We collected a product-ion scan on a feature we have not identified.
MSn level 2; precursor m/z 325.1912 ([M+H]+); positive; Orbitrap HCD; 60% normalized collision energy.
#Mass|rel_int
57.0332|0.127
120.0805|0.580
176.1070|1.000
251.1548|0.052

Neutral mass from [M+H]+: 325.1912 - 1.0073 = 324.1839 Da.
Neutral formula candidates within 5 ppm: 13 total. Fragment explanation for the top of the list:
C20H24N2O2 +0.4 ppm, 100%
C10H22F2N8O2 +1.7 ppm, 67%
C14H30Cl2N4 -2.6 ppm, 57%
C17H25FN2O3 -3.1 ppm, 97%
C15H25ClN6 +3.1 ppm, 90%
Of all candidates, C20H24N2O2 explains the product ions best (+0.4 ppm, RDBE 10).
Peak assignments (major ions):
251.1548 C17H19N2+, loss of C3H6O2
176.1070 C11H14NO+, loss of C9H11NO
120.0805 C8H10N+, loss of C12H15NO2
57.0332 C3H5O+, loss of C17H20N2O
Solution: N-phenyl-N-[2-(propionylanilino)ethyl]propanamide (C20H24N2O2), SMILES CCC(=O)N(CCN(C(=O)CC)c1ccccc1)c1ccccc1.
